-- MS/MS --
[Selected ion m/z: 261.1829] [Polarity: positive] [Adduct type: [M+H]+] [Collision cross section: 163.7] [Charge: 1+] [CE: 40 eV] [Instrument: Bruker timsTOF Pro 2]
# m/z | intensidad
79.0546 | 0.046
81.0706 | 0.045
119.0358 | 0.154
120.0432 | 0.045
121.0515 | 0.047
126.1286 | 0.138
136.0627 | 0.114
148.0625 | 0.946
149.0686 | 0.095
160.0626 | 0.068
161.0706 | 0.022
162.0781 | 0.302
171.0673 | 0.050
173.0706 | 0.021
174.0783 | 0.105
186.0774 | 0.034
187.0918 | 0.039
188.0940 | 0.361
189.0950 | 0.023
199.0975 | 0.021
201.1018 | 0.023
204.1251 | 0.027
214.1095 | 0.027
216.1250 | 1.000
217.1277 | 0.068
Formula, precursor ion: C13H21N6+. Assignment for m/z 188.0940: C9H10N5+. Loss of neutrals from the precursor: C2H7N (dimethylamine or ethylamine) to 216.1250. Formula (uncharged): C13H20N6. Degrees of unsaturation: 7. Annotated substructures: tertiary amine, aniline nitrogen, piperidine, pyrazole, pyrimidine. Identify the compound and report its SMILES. C1CC(CN(C)C)CCN1c1ncnc2[nH]ncc12.
